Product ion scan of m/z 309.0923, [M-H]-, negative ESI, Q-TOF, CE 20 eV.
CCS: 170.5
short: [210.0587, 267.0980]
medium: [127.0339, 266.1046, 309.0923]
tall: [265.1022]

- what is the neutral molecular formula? C14H18N2O4S
- Which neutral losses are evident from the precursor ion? CO2 (carbon dioxide) to 265.1022
- Molecular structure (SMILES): Cc1sc(CNC(=O)C2OCC3CCCC32)nc1C(=O)O
